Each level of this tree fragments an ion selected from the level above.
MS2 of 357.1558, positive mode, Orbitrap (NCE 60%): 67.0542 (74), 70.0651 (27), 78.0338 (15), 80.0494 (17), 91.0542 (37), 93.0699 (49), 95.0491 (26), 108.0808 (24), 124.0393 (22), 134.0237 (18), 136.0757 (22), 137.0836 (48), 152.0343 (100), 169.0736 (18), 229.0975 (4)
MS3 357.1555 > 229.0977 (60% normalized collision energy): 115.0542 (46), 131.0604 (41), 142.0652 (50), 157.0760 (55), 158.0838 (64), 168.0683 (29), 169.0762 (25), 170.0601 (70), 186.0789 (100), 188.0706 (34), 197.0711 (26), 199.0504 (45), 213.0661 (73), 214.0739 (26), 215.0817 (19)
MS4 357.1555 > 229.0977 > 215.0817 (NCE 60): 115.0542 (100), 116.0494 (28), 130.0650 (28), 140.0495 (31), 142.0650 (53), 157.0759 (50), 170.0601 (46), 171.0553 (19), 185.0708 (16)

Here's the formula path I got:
C18H21N4O4+ -(C5H8N2O2)-> C13H13N2O2+ -(CH2)-> C12H11N2O2+
What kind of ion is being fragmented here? [M+H]+. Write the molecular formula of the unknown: C18H20N4O4. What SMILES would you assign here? CC(C)c1cc(C(=O)N2CC3CC2C3c2ocnc2C(N)=O)cc(=O)[nH]1. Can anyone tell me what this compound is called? 5-{2-[2-hydroxy-6-(propan-2-yl)pyridine-4-carbonyl]-2-azabicyclo[2.1.1]hexan-5-yl}-1,3-oxazole-4-carboxamide.
